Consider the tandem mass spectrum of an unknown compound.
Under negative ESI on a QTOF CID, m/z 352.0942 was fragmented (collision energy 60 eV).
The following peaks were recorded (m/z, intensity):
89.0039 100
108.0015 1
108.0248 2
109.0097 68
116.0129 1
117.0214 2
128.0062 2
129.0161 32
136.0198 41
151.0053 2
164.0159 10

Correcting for [M-H]-, the parent compound comes out at 352.0942 + 1.0073 = 353.1015 Da.
96 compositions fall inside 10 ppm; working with C16H17F2N3O2S (+1.5 ppm; RDBE 9).
The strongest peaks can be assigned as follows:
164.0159 C8H3FNO2-, loss of C8H13FN2S
129.0161 C6H3F2O-, loss of C10H13N3OS
109.0097 C6H2FO-, loss of C10H14FN3OS
Explained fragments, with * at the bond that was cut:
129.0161 *c1c(F)ccc(O)c1F
Verdict: 2,6-difluoro-3-hydroxy-N-{2-[2-(pyrrolidin-1-yl)-1,3-thiazol-4-yl]ethyl}benzamide, formula C16H17F2N3O2S, SMILES O=C(NCCc1csc(N2CCCC2)n1)c1c(F)ccc(O)c1F.
